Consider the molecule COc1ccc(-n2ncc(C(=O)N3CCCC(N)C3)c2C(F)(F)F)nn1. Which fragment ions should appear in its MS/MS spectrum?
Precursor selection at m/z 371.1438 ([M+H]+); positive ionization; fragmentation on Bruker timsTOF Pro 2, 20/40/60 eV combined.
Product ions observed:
109.041,4;163.012,4 (C5H2F3N2O+);200.020,13;219.050,2 (C7H6F3N4O+);271.045,100 (C10H6F3N4O2+);
334.112,8 (C15H14F2N5O2+);354.118,46 (C15H15F3N5O2+);371.145,27 (C15H18F3N6O2+)
CCS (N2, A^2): 187.8
